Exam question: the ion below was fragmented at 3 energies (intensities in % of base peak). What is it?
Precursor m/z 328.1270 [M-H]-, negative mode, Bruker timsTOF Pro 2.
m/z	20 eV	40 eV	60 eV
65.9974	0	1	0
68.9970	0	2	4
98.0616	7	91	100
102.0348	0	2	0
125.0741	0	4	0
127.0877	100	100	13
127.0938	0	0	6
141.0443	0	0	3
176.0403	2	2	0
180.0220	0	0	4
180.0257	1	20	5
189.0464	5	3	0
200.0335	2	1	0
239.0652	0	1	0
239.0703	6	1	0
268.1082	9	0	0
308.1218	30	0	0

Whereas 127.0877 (C6H11N2O-) is the most intense fragment under gentle conditions, 98.0616 (C5H8NO-) prevails under harsh ones.
Determine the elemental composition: C15H18F3N3O2. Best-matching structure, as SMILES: CCNC(=O)C1CN(C(=O)NC(c2ccccc2)C(F)(F)F)C1.
